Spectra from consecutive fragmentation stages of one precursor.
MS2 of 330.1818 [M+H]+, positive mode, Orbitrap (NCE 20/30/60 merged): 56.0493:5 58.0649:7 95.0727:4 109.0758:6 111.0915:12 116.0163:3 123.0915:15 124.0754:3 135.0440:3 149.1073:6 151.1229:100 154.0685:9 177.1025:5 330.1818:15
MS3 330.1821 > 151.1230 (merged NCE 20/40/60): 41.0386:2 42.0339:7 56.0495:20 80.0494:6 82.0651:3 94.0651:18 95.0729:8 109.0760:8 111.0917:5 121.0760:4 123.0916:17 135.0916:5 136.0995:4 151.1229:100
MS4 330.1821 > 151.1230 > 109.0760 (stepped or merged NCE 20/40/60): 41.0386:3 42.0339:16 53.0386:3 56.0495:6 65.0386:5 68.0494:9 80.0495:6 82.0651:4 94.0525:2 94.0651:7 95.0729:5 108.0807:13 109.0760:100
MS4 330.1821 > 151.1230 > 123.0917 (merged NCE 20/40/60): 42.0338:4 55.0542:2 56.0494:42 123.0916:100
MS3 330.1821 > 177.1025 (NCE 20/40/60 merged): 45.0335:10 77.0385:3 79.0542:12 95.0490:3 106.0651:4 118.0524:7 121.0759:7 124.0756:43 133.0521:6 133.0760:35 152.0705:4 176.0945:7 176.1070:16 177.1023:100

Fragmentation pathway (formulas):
C18H24N3O3+ -(C9H9NO3)-> C9H15N2+ -(C3H6)-> C6H9N2+
C18H24N3O3+ -(C9H9NO3)-> C9H15N2+ -(C2H4)-> C7H11N2+
C18H24N3O3+ -(C8H11NO2)-> C10H13N2O+
{"formula": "C18H23N3O3", "smiles": "O=C(O)c1cccc(CC(=O)NC(CC)c2c(C)nn(C)c2C)c1"}
